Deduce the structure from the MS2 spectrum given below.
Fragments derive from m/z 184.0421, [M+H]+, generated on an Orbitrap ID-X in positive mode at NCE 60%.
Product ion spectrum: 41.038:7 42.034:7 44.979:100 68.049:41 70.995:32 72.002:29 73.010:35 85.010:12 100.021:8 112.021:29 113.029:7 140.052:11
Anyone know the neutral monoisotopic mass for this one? 183.0354. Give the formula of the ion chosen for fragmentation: C8H10NO2S+. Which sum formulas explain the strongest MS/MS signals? 140.052 C7H10NS+, 113.029 C5H7NS+, 112.021 C5H6NS+, 100.021 C4H6NS+, 41.038 C3H5+. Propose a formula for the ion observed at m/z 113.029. C5H7NS+. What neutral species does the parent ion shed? CO2 (carbon dioxide) to 140.052. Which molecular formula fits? C8H9NO2S. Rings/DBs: 5. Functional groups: carboxylic acid; thiazole. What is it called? 2-cyclopropyl-4-methyl-1,3-thiazole-5-carboxylic acid. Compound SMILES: Cc1nc(C2CC2)sc1C(=O)O.
